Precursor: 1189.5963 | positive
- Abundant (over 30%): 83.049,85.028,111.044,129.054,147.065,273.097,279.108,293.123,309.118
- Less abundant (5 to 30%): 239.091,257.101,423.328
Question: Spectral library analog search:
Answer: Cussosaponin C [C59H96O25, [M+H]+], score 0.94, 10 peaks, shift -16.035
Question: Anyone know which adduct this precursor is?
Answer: [M+H]+
Question: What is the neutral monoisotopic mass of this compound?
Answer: 1188.5928
Question: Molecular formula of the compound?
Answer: C58H92O25
Question: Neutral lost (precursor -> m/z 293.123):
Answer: C46H72O17
Question: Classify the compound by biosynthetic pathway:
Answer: Terpenoids / Triterpenoids
Question: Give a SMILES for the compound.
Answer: C=C1CCC2(C(=O)OC3OC(COC4OC(CO)C(OC5OC(C)C(O)C(O)C5O)C(O)C4O)C(O)C(O)C3O)CCC3(C)C(=CCC4C5(C)CCC(OC6OCC(O)C(O)C6OC6OC(C)C(O)C(O)C6O)C(C)(C)C5CCC43C)C2C1
Question: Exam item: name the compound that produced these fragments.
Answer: ciwujianoside B
Question: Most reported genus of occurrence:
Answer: Eleutherococcus
Question: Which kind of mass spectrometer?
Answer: Orbitrap ID-X
Question: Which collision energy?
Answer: stepped or merged NCE 15/20/60
